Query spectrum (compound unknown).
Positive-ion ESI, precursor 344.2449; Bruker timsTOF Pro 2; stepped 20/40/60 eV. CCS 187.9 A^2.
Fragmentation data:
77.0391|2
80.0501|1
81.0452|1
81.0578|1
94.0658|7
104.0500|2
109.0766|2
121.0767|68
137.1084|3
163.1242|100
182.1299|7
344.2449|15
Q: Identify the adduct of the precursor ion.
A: [M+H]+
Q: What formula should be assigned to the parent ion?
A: C19H30N5O+
Q: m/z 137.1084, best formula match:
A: C8H13N2+
Q: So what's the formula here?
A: C19H29N5O
Q: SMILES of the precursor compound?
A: CCn1nc(C)c(CC(=O)NC2CCCc3cn(C(C)C)nc32)c1C
